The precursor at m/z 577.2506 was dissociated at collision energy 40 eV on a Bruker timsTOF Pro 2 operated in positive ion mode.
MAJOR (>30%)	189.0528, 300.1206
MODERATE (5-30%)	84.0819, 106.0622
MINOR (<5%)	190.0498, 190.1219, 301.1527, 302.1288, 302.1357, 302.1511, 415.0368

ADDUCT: [2M+Na]+
FORMULA: C15H19NO4
FRAGMENTS: 300.1206 C15H19NNaO4+; 190.1219 C12H16NO+; 106.0622 C5H9NNa+; 84.0819 C5H10N+
GROUPS: carboxylic acid, amide, methoxy, benzene ring
SMILES: COCc1cccc(C(=O)N(C2CC2)C(C)C(=O)O)c1
NAME: 2-{N-cyclopropyl-1-[3-(methoxymethyl)phenyl]formamido}propanoic acid
